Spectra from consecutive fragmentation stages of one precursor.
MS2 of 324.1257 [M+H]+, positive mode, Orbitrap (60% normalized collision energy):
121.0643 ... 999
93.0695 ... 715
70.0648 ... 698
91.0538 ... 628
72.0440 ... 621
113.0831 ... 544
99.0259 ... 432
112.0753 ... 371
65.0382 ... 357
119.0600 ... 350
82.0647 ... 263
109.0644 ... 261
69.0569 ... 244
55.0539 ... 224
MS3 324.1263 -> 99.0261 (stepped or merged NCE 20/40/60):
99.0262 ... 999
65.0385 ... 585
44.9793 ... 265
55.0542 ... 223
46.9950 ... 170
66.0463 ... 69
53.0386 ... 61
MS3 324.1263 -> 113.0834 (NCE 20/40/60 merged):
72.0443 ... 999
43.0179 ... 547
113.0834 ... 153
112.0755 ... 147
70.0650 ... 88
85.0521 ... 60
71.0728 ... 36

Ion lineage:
C16H22NO4S+ -(C11H15NO4)-> C5H7S+
C16H22NO4S+ -(C10H11O3S)-> C6H11NO+
FORMULA: C16H21NO4S
SMILES: COC(=O)CSC1CCN(C(=O)COc2ccc(C)cc2)C1
